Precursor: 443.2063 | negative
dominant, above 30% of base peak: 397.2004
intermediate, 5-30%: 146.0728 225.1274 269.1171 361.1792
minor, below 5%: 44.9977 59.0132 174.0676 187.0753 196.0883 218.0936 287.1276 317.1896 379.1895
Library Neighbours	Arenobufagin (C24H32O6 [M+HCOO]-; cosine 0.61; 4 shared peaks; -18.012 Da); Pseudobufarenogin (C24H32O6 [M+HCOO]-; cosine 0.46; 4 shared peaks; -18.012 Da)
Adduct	[M+HCOO]-
Formula	C24H30O5
Class	Fatty alcohols
Smiles	CC#CCC(C)C(O)C=CC1C(O)CC2Oc3c(CCCC(=O)O)cccc3C21
Name	beraprost
Instrument	Orbitrap ID-X, MSn scans merged into one pseudo-MS2
Collision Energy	stepped or merged NCE 15/20/40/60
